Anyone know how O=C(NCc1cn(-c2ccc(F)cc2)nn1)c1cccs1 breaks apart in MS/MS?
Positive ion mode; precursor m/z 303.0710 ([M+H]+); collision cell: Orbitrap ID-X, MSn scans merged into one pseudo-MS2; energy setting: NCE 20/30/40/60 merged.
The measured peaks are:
75.023 27 C6H3+
82.995 12 C4H3S+
110.990 78 C5H3OS+
128.049 8
129.045 16 C8H5N2+
148.056 100
166.066 11
303.071 11 C14H12FN4OS+
